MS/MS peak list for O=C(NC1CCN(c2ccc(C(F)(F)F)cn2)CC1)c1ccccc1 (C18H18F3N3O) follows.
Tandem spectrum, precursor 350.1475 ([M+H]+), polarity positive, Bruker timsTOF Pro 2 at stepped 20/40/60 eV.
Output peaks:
Large [above 30% of base peak]: 105.0339 [C7H5O+], 350.1482 [C18H19F3N3O+], 175.0482 [C7H6F3N2+], 77.0386 [C6H5+], 229.0953 [C11H12F3N2+]. Medium [5-30%]: 146.0216 [C6H3F3N+], 201.0637 [C9H8F3N2+]. Small [below 5%]: 330.1413 [C18H18F2N3O+], 148.0374 [C6H5F3N+].
